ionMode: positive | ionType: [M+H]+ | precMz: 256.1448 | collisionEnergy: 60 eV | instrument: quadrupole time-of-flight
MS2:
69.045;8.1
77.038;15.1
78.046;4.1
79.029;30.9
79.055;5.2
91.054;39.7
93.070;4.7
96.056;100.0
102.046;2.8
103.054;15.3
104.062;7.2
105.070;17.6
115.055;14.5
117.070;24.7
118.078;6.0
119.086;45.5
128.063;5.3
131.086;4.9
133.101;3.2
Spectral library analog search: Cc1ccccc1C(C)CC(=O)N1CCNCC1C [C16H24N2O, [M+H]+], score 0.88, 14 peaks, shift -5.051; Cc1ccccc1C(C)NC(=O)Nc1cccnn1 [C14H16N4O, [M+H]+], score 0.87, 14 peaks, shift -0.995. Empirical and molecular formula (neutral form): C15H17N3O. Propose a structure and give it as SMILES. c1(C)cc(C)cc(CCC(=O)Nc2cnccn2)c1. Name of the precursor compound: 3-(3,5-dimethylphenyl)-N-(pyrazin-2-yl)propanamide.
